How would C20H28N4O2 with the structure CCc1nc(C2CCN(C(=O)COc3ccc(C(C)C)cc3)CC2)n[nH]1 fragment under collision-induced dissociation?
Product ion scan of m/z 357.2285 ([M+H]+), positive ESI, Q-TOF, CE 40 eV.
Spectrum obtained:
strong (>30%): 124.087 179.129 181.145
medium (5-30%): 91.055 96.081 98.072 107.050 119.086 138.103 149.096 150.103 152.109 164.119 165.115 193.145 221.140
Collision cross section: 188.1
